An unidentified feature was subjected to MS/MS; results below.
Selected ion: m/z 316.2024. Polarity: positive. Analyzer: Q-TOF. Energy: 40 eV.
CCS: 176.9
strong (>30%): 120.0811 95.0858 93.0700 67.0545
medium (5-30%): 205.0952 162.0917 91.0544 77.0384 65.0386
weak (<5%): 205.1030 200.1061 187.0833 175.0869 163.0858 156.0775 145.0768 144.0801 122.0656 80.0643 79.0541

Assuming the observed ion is [M+H]+, M is 316.2024 - 1.0073 = 315.1951 Da.
Even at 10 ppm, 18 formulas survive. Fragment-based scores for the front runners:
C18H25N3O2 +1.4 ppm, 96%
C13H26ClN7 +4.1 ppm, 96%
C11H22FN9O +6.3 ppm, 94%
Coverage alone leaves C18H25N3O2 and C13H26ClN7 tied. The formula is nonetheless C18H25N3O2 (+1.4 ppm, RDBE 8).
Taking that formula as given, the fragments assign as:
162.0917 C10H12NO+, loss of C8H14N2O
120.0811 C8H10N+, loss of C10H16N2O2
95.0858 C7H11+, loss of C11H15N3O2
93.0700 C7H9+, loss of C11H17N3O2
91.0544 C7H7+, loss of C11H19N3O2; benzyl/tropylium
67.0545 C5H7+, loss of C13H19N3O2
65.0386 C5H5+, loss of C13H21N3O2
The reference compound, CC(=O)Nc1ccc(CCNC(=O)NC(C2CC2)C2CC2)cc1, has the formula C18H25N3O2.
